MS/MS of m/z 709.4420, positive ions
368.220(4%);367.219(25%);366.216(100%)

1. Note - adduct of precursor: [2M+Na]+
2. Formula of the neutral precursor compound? C20H29N3O2
3. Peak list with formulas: 366.216 C20H29N3NaO2+
4. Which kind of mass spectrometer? Bruker timsTOF Pro 2
5. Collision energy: 40 eV
6. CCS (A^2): 272.4
